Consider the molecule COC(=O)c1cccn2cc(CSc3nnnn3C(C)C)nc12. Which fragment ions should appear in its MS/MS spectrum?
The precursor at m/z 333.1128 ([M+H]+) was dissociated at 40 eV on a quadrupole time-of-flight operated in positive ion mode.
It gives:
[(130.053, 3), (136.040, 9), (145.040, 5), (158.048, 3), (161.018, 23), (162.026, 36), (162.997, 4), (177.067, 7), (189.012, 100), (189.067, 12), (207.023, 11), (221.039, 66)]
